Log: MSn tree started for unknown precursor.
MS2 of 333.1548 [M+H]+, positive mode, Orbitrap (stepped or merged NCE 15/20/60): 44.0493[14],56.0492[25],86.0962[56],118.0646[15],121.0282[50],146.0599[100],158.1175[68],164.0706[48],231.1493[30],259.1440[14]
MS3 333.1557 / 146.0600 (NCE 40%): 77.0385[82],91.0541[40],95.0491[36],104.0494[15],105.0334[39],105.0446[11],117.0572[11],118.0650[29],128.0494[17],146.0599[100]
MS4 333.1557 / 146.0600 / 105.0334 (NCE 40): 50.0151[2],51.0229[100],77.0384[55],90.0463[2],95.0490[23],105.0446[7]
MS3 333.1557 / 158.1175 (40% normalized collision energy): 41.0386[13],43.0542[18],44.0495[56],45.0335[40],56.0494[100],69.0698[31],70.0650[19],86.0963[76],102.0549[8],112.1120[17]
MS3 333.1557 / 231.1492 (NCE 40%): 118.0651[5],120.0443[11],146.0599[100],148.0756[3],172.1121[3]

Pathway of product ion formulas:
C16H21N4O4+, minus C8H5N3O2 gives C8H16NO2+
Formula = C16H20N4O4
Smiles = CC(C)CC(NC(=O)C(C)n1nnc2ccccc2c1=O)C(=O)O
